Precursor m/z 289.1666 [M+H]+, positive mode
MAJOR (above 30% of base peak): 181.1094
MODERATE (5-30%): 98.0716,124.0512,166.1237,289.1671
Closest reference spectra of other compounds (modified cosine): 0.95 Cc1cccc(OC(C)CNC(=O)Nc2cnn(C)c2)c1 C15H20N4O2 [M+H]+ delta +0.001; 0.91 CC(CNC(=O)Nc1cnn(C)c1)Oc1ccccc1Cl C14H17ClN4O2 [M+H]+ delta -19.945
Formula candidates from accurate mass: C7H22ClFN8O (+1.4 ppm), C15H20N4O2 (+2.4 ppm), C8H17FN10O (+7.8 ppm); 15 CHNOPSFCl formulas within 10 ppm
Top-ranked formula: C15H20N4O2
For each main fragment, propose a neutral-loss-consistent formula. 181.1094 C8H13N4O+; 166.1237 C10H16NO+; 124.0512 C5H6N3O+; 98.0716 C4H8N3+
Elucidated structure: Cc1ccccc1OC(C)CNC(=O)Nc1ccn(C)n1
Substance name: 3-(1-methyl-1H-pyrazol-3-yl)-1-[2-(2-methylphenoxy)propyl]urea
Which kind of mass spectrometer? Bruker timsTOF Pro 2
Energy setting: 20 eV
CCS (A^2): 167.8
